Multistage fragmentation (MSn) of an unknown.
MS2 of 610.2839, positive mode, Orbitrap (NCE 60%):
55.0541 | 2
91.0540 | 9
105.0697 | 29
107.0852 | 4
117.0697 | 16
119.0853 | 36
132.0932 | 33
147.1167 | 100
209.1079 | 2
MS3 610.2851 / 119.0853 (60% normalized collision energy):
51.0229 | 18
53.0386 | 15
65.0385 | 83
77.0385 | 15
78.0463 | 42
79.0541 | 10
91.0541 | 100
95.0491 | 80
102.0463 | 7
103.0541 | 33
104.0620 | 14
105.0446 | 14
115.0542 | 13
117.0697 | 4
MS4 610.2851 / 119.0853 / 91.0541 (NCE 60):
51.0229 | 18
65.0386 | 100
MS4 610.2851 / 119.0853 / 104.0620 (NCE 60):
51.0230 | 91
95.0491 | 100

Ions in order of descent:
C35H40N5O3S+, minus C26H29N5O3S gives C9H11+, minus C2H4 gives C7H7+
C35H40N5O3S+, minus C26H29N5O3S gives C9H11+, minus CH3 gives C8H8+
Anyone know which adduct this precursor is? [M+H]+
Which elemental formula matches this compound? C35H39N5O3S
Which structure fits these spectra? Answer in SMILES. CCn1c(CCCc2ccc(-c3ccc(NS(=O)(=O)c4ccccc4)cn3)cc2)nn(Cc2ccc(C(C)(C)C)cc2)c1=O
